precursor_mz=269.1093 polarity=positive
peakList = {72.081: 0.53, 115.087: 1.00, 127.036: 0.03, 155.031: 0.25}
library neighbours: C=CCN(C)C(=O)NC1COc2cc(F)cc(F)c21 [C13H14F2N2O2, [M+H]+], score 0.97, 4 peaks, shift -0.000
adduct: [M+H]+
neutral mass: 268.1023
candidate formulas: C13H14F2N2O2 (-1.2 ppm), C8H20N4O2S2 (-2.8 ppm), C6H14F2N8S (-3.7 ppm), C16H16N2S (-5.2 ppm), C8H17FN4O3S (+5.5 ppm); 24 CHNOPSFCl formulas within 10 ppm
formula: C13H14F2N2O2
fragments: 155.031 C8H5F2O+; 115.087 C5H11N2O+; 72.081 C4H10N+
smiles: C=C(C)CNC(=O)NC1COc2cc(F)cc(F)c21
instrument: Bruker timsTOF Pro 2
collision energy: 20 eV
ccs: 155.4
